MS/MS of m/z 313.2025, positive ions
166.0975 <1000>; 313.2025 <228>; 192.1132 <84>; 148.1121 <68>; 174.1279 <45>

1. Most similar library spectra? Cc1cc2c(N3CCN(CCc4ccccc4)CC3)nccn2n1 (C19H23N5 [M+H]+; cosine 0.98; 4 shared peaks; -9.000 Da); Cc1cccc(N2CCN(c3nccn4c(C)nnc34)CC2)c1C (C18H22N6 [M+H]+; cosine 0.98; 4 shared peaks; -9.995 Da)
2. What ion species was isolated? [M+H]+
3. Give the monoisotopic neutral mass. 312.1950
4. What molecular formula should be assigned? C18H24N4O
5. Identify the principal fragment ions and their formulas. 192.1132 C10H14N3O+, 174.1279 C12H16N+, 166.0975 C8H12N3O+, 148.1121 C10H14N+
6. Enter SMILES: Cc1ccc(C)c(N2CCN(c3nc(=O)c(C)c(C)[nH]3)CC2)c1
7. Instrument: Orbitrap ID-X
8. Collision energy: 30% (normalized)
